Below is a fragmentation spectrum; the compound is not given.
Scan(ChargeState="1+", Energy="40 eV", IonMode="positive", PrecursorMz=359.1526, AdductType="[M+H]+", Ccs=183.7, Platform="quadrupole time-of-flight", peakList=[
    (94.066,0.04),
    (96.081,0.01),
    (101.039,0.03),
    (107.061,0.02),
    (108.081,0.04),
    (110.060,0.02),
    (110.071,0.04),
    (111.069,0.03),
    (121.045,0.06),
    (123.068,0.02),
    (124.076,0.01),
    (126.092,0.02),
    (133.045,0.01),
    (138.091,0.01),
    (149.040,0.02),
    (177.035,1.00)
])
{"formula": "C18H19FN4O3", "groups": "amide; methoxy; benzene ring; pyrrolidine; furan; aryl fluoride", "name": "4-[(3S,4S)-1-(5-fluoro-3-methyl-1-benzofuran-2-carbonyl)-4-methoxypyrrolidin-3-yl]-1-methyl-1H-1,2,3-triazole", "smiles": "COC1CN(C(=O)c2oc3ccc(F)cc3c2C)CC1c1cn(C)nn1"}
